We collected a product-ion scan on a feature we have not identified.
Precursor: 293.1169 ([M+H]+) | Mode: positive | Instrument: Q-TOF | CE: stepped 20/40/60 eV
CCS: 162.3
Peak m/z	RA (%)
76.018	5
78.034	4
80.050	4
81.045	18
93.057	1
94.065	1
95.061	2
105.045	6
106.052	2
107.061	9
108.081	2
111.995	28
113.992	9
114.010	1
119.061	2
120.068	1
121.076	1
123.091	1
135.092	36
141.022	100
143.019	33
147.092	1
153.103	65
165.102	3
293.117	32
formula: C14H17ClN4O
smiles: Clc1cccnc1NCC1CCCOC1c1ccn[nH]1
